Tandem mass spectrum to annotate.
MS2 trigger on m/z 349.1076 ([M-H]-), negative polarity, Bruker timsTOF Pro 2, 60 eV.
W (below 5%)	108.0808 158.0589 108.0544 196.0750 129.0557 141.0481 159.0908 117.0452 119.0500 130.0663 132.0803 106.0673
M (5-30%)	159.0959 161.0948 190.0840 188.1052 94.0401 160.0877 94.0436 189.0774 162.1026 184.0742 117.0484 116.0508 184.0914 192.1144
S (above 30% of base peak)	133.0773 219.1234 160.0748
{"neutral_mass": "350.1146", "fragments": "219.1234 C11H15N4O-; 160.0748 C10H10NO-; 133.0773 C8H9N2-", "formula": "C16H19ClN4O3", "smiles": "O(C)Cc1n[nH]c(C2CN(C(=O)c3ccoc3Cl)CC2C2CC2)n1"}
